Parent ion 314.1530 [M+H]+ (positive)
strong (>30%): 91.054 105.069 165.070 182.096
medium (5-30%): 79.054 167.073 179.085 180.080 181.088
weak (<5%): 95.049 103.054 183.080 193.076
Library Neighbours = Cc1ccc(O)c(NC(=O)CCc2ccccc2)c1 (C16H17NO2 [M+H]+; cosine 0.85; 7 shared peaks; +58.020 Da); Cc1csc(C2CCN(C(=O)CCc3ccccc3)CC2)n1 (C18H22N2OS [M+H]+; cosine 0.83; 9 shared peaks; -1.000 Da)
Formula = C22H19NO
Fragments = 182.096 C13H12N+, 180.080 C13H10N+, 165.070 C13H9+, 105.069 C8H9+, 91.054 C7H7+
Groups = amide, benzene ring
Smiles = O=C(CCc1ccccc1)Nc1ccc2c(c1)Cc1ccccc1-2
Instrument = Orbitrap ID-X
Collision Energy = NCE 60%
